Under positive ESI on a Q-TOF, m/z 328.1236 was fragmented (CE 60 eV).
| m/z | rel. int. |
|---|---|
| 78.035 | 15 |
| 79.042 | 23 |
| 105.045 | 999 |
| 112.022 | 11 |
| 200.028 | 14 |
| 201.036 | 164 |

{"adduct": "[M+H]+", "formula": "C16H17N5OS", "fragments": "105.045 C6H5N2+", "smiles": "CCC1(Cn2cc(-c3csc(-c4ccncc4)n3)nn2)COC1"}
